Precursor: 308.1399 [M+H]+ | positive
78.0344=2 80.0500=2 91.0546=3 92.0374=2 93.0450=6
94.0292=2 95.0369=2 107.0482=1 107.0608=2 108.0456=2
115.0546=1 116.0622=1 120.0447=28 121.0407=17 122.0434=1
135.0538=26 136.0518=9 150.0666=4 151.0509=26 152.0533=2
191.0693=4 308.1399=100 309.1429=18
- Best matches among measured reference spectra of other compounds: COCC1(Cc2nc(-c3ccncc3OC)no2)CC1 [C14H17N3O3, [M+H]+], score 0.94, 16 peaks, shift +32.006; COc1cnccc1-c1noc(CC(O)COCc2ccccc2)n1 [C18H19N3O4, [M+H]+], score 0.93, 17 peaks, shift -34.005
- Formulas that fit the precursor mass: C18H17N3O2 (+1.8 ppm), C10H21F4N3OS (-5.0 ppm), C13H23FNO4P (-7.3 ppm); 31 CHNOPSFCl formulas within 10 ppm
- From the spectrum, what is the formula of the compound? C18H17N3O2
- Label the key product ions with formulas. 191.0693 C9H9N3O2+, 150.0666 C7H8N3O+, 136.0518 C6H6N3O+, 121.0407 C6H5N2O+, 93.0450 C5H5N2+, 91.0546 C7H7+
- Diagnostic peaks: 91.0546 = benzyl/tropylium
- Can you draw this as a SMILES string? COc1cnccc1-c1noc(CC2CC2c2ccccc2)n1
- Which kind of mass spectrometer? Bruker timsTOF Pro 2
- Which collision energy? 20/40/60 eV combined
- CCS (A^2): 181.3
